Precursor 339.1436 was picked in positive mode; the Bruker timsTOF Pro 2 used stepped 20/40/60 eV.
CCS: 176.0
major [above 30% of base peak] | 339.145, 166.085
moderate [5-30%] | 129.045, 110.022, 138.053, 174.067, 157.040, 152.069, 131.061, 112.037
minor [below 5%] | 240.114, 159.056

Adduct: [M+H]+
Formula: C16H17F3N4O
Smiles: FC(F)(F)CN1CCCC(NC(=O)c2ccnc3ccncc23)C1
Name: N-[1-(2,2,2-trifluoroethyl)piperidin-3-yl]-1,6-naphthyridine-4-carboxamide
